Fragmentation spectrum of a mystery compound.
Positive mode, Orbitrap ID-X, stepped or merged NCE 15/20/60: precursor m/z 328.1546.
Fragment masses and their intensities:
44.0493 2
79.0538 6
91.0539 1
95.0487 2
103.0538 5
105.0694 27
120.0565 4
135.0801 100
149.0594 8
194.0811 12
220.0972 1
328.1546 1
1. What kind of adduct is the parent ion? [M+H]+
2. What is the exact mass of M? 327.1471
3. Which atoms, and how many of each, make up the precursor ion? C19H22NO4+
4. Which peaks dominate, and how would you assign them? 194.0811 C10H12NO3+; 149.0594 C9H9O2+; 135.0801 C9H11O+; 105.0694 C8H9+; 79.0538 C6H7+
5. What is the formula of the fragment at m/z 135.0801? C9H11O+
6. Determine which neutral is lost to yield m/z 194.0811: C9H10O
7. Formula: C19H21NO4
8. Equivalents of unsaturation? 10
9. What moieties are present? amide; methoxy; benzene ring
10. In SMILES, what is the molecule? COc1ccc(C(C)NC(=O)Cc2ccc3c(c2)OCCO3)cc1
